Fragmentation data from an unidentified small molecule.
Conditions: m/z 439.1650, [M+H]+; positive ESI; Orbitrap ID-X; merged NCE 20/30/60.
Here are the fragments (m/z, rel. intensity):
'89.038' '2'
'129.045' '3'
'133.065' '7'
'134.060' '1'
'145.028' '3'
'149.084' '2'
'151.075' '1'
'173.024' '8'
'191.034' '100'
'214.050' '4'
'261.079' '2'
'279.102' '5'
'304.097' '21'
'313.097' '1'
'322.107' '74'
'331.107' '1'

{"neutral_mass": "438.1580", "precursor_ion": "C27H23N2O4+", "fragments": "322.107 C19H16NO4+; 304.097 C19H14NO3+; 214.050 C12H8NO3+; 173.024 C10H5O3+; 145.028 C9H5O2+; 133.065 C9H9O+", "formula": "C27H22N2O4", "rdbe": "18", "groups": "amide; methoxy; benzene ring; indole", "smiles": "COc1ccc(C(CNC(=O)c2cc3ccccc3oc2=O)c2c[nH]c3ccccc23)cc1"}
